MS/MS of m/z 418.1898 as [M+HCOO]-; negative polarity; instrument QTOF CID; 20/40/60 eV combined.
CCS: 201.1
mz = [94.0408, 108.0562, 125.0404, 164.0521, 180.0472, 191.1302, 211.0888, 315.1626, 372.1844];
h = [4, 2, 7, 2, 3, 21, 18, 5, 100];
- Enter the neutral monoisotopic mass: 373.1914
- Formula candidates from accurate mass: C19H24FN5O2 (+0.5 ppm), C14H33ClN3O4P (+5.0 ppm), C13H29ClFN5O4 (+6.4 ppm); 54 CHNOPSFCl formulas within 10 ppm
- Which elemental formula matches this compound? C19H24FN5O2
- Assigned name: 3-[(3-fluoro-4-methoxyphenyl)methyl]-1-methyl-1-[1-(pyridazin-3-yl)piperidin-3-yl]urea
- Structural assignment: N1(c2cccnn2)CCCC(N(C)C(=O)NCc2ccc(OC)c(F)c2)C1
